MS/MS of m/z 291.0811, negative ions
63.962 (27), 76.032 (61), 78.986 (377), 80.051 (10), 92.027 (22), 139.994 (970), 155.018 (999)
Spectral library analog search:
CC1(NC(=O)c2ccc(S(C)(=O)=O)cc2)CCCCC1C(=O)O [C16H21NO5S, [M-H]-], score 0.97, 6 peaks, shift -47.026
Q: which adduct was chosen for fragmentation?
[M-H]-
Write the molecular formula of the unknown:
C14H16N2O3S
Compute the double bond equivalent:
8
Write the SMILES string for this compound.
Cn1cccc1CNC(=O)c1ccc(S(C)(=O)=O)cc1
Instrument:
Bruker timsTOF Pro 2
Collision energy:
40 eV
CCS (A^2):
172.4
